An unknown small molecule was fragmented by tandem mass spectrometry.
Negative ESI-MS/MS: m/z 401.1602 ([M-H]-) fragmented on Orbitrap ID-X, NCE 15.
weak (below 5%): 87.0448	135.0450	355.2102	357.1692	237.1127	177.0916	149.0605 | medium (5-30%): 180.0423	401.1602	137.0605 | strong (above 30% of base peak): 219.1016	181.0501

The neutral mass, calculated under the [M-H]- assumption, is 401.1602 + 1.0073 = 402.1675 Da.
The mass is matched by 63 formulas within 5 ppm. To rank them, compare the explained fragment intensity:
C20H28F2O4S -0.4 ppm, 99%
C22H26O7 -0.9 ppm, 99%
C17H27ClN4O5 +1.2 ppm, 99%
C16H27N4O6P +1.6 ppm, 99%
C15H26N6O5S -2.6 ppm, 99%
Equal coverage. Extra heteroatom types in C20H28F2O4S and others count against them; C22H26O7 stands (-0.9 ppm, RDBE 10).
Fragment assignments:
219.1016 C13H15O3-, loss of C9H10O4
181.0501 C9H9O4-, loss of C13H16O3
180.0423 C9H8O4-, loss of C13H17O3
137.0605 C8H9O2-, loss of C14H16O5
87.0448 C4H7O2-, loss of C18H18O5
Parts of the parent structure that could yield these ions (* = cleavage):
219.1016 *C1(C)C(=O)C2=C(C=C(CCC)OC2)CC1O
181.0501 *OC(=O)c1c(C)cc(OC)cc1O
180.0423 *OC(=O)c1c(C)cc(OC)cc1O
137.0605 *c1c(C)cc(OC)cc1O
Everything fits CCCC1=CC2=C(CO1)C(=O)C(C)(OC(=O)c1c(C)cc(OC)cc1O)C(O)C2, a C22H26O7 molecule.
What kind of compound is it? Organoheterocyclic compounds / Azaphilones
